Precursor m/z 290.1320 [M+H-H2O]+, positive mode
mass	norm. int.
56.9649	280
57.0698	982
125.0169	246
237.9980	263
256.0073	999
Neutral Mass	307.1354
Candidate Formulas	C15H21N3O2S (-0.5 ppm), C15H18F5N (-2.1 ppm), C12H19F2N3O4 (+3.0 ppm), C17H22ClNO2 (+4.5 ppm); 14 CHNOPSFCl formulas within 5 ppm
Formula	C15H21N3O2S
Rdbe	7
Smiles	CCCC(CCC)C(=O)Nc1c(C)nc2sccn2c1=O
Instrument	Orbitrap ID-X
Collision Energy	stepped or merged NCE 20/30/60
